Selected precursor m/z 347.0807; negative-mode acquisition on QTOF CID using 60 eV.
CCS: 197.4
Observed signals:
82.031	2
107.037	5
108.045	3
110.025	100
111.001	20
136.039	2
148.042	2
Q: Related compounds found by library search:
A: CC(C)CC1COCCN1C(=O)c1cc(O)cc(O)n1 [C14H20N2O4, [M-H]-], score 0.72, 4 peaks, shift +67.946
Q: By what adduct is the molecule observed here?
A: [M-H]-
Q: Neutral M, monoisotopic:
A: 348.0877
Q: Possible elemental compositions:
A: C17H17ClN2O4 (+0.8 ppm), C10H14ClFN8O3 (+5.3 ppm), C18H15F3N2S (-8.1 ppm), C12H13N8O3P (+9.1 ppm), C17H16O8 (+9.9 ppm); 109 CHNOPSFCl formulas within 10 ppm
Q: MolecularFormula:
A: C17H17ClN2O4
Q: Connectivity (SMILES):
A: O=C(NC1CCN(C)C1c1ccc(Cl)cc1)c1cc(C(=O)O)co1
Q: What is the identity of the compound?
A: rac-5-{[(2R,3S)-2-(4-chlorophenyl)-1-methylpyrrolidin-3-yl]carbamoyl}furan-3-carboxylic acid
